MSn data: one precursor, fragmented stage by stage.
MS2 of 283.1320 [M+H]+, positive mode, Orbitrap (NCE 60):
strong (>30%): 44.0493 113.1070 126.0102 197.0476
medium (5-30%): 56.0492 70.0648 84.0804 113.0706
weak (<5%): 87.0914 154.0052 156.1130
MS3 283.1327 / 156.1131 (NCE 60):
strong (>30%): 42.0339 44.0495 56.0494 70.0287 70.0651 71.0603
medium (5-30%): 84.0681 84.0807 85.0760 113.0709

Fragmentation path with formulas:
C13H20ClN4O+, minus C6H6ClN gives C7H14N3O+
- So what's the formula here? C13H19ClN4O
- Structure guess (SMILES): O=C(NCCN1CCNCC1)Nc1ccc(Cl)cc1
